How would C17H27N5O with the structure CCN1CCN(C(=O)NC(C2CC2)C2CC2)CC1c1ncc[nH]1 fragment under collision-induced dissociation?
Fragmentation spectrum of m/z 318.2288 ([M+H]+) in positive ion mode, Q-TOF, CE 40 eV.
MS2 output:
strong (>30%): 113.108 [C6H13N2+] 95.086 [C7H11+] 67.055 [C5H7+]
medium (5-30%): 156.114 [C7H14N3O+] 111.093 [C6H11N2+] 99.092 [C5H11N2+] 93.071 [C7H9+] 84.081 [C5H10N+] 84.069 [C4H8N2+] 69.045 [C3H5N2+]
weak (<5%): 91.054 [C7H7+] 77.039 [C6H5+]
CCS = 177.9
